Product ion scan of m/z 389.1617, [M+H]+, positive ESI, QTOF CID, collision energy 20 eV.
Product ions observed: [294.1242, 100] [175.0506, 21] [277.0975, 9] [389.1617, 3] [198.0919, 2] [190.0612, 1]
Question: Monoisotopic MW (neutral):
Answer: 388.1535
Question: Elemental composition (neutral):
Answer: C22H20N4O3
Question: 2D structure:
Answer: Cn1cc(C(=O)NCc2ccc(Cn3ccccc3=O)cc2)c(-c2ccoc2)n1
